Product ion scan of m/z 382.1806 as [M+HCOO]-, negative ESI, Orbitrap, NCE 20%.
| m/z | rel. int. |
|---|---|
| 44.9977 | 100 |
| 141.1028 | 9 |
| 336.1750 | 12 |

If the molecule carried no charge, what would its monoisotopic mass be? 337.1824. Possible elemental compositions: C17H27N3O2S (0.0 ppm), C14H25F6NO (-4.9 ppm), C15H32NO3PS (-4.9 ppm); 15 CHNOPSFCl formulas within 5 ppm. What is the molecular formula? C17H27N3O2S. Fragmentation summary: 336.1750 C17H26N3O2S-, 141.1028 C7H13N2O-. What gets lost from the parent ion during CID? CH2O2 (formic acid from the adduct) to 336.1750. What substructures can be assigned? amide, urea, thiophene. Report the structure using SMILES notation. CC(=O)N1CCCN(C(=O)NC(CC(C)C)c2cccs2)CC1.
